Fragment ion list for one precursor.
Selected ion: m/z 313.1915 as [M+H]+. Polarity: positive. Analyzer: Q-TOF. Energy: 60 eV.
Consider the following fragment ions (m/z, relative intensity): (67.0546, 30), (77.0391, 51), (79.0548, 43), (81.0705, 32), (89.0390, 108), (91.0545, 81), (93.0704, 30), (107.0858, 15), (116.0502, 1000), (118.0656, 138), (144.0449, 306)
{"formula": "C19H24N2O2", "smiles": "O=C(NC1CCOC2(CCCCC2)C1)c1cccc2[nH]ccc12"}
